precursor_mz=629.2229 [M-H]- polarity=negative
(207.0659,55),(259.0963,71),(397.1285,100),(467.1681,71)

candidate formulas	C23H43ClF3N2O10P (+0.9 ppm), C30H40ClN6O3PS (-1.1 ppm), C32H38O13 (-1.7 ppm), C31H45Cl2FN2O2S2 (+2.9 ppm), C25H50Cl2FO8PS (-3.7 ppm); 428 CHNOPSFCl formulas within 5 ppm
formula	C32H38O13
fragments	467.1681 C26H27O8-; 397.1285 C22H21O7-; 259.0963 C15H15O4-; 207.0659 C11H11O4-
class	Prenol lipids / Terpene glycosides
np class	Terpenoids / Monoterpenoids
groups	ester; phenol; alcohol; glycoside; benzene ring
smiles	CC=C1C(OC2OC(CO)C(O)C(O)C2O)OC=C(C(=O)OCCc2ccc(O)cc2)C1CC(=O)OCCc1ccc(O)cc1
main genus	Fraxinus
instrument	Orbitrap ID-X
collision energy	NCE 20
